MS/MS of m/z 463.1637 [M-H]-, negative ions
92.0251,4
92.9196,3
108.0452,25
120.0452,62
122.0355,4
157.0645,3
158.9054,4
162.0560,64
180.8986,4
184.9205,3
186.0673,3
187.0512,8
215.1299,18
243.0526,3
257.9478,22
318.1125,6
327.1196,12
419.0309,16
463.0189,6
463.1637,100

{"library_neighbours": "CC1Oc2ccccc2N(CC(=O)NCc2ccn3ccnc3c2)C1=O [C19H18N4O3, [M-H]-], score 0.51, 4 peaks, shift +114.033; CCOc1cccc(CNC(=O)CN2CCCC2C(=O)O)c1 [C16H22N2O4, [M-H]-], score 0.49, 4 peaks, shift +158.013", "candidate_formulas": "C21H31ClF2N2O3S (-0.5 ppm), C24H25ClN6O2 (-3.8 ppm), C19H31Cl2FN6S (+3.8 ppm); 136 CHNOPSFCl formulas within 5 ppm", "formula": "C24H25ClN6O2", "class": "Diazinanes / Piperazines", "smiles": "C=CC(=O)Nc1cccc(Oc2nc(Nc3ccc(N4CCN(C)CC4)cc3)ncc2Cl)c1", "instrument": "Orbitrap ID-X", "collision_energy": "merged NCE 20/45/60"}
